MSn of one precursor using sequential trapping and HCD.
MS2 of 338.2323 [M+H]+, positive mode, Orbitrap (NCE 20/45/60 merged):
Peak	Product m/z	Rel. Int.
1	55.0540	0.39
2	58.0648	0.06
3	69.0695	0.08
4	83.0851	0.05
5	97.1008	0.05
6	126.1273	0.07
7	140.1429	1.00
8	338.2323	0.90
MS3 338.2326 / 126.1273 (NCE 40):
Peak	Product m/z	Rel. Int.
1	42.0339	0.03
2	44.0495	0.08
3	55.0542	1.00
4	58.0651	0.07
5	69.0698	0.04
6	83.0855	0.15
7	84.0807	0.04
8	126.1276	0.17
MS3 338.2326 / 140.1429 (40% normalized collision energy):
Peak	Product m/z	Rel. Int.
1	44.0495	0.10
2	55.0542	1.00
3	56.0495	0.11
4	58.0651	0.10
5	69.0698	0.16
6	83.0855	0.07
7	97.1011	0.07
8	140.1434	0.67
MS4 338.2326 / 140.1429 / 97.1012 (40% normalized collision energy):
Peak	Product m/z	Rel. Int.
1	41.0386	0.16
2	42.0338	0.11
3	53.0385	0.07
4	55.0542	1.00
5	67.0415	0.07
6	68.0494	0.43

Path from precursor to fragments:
C19H32NO4+, minus C11H16O4 gives C8H16N+
C19H32NO4+, minus C10H14O4 gives C9H18N+, minus C2H5N gives C7H13+
Question: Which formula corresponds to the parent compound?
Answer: C19H31NO4
Question: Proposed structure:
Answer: O(CCOc1c(OC)cccc1OC)CCN1CC(C)CC(C)C1
